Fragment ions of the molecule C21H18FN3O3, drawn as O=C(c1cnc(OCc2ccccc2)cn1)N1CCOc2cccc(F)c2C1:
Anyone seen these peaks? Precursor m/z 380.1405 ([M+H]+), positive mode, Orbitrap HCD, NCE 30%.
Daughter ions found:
- +++ >30%: 91.0541 256.1081
- ++ 5-30%: 231.0767
